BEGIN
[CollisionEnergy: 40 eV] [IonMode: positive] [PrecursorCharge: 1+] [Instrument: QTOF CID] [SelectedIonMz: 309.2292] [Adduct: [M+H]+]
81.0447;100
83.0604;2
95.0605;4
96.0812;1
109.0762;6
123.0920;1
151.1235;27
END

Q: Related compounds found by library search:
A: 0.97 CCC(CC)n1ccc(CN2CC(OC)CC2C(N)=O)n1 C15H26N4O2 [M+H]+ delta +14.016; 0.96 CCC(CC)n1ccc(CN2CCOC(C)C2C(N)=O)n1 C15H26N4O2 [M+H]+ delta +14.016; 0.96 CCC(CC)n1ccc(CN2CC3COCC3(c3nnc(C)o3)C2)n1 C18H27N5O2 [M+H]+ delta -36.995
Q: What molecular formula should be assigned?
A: C16H28N4O2
Q: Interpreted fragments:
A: 151.1235 C9H15N2+, 109.0762 C6H9N2+, 95.0605 C5H7N2+, 81.0447 C4H5N2+
Q: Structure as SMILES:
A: c1cc(CN2CCCC(O)(CC(N)=O)C2)nn1C(CC)CC
Q: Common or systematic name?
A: 2-(3-hydroxy-1-{[1-(pentan-3-yl)-1H-pyrazol-3-yl]methyl}piperidin-3-yl)acetamide
